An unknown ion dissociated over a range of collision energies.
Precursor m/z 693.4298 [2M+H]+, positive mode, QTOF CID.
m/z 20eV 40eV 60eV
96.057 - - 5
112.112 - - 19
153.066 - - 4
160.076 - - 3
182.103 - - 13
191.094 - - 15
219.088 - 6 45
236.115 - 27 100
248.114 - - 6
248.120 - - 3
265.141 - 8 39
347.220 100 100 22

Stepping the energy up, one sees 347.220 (C17H27N6O2+) lose its lead to 236.115 (C10H14N5O2+).
Q: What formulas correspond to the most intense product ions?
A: 347.220 C17H27N6O2+, 265.141 C11H17N6O2+, 236.115 C10H14N5O2+, 219.088 C10H11N4O2+, 191.094 C9H11N4O+, 182.103 C7H12N5O+, 112.112 C7H14N+
Q: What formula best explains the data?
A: C17H26N6O2
Q: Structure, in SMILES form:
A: Cc1nnc2n1CC(C(N)=O)N(C(=O)C1CN(C3CCCCC3)C1)C2
